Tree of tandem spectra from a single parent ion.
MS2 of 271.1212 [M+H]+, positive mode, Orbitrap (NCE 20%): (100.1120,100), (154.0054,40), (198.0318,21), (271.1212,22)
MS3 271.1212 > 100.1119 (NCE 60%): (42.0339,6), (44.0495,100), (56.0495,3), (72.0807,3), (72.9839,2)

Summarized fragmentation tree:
C13H20ClN2O2+ -(C7H6ClNO2)-> C6H14N+
Q: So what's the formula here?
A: C13H19ClN2O2
Q: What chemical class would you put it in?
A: Benzenoids > Benzene and substituted derivatives > Benzoic acids and derivatives
Q: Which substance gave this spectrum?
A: Chloroprocaine
Q: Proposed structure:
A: c1(Cl)cc(N)ccc1C(=O)OCCN(CC)CC
